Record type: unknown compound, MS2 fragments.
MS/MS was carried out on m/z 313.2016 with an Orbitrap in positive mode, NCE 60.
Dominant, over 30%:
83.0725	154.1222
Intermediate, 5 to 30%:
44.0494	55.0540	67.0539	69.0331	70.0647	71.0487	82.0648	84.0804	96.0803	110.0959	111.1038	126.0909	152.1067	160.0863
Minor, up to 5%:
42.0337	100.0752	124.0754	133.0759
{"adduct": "[M+NH4]+", "formula": "C18H21N3O", "smiles": "CCc1[nH]ccc1C(=O)N1CCN(C2CC2)c2ccccc21"}
